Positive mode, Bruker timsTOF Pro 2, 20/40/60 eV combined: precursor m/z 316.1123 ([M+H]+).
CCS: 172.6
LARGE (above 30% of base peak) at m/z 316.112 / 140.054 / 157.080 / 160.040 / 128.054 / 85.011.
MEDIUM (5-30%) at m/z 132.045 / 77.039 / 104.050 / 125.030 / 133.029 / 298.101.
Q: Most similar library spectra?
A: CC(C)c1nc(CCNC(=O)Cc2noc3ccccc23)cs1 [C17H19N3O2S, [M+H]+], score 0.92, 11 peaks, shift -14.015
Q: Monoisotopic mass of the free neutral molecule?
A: 315.1041
Q: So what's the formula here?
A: C16H17N3O2S
Q: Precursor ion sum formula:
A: C16H18N3O2S+
Q: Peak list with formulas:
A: 160.040 C9H6NO2+; 157.080 C7H13N2S+; 140.054 C7H10NS+
Q: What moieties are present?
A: amide; benzene ring; thiazole
Q: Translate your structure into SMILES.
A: CCc1nc(CCNC(=O)Cc2noc3ccccc23)cs1
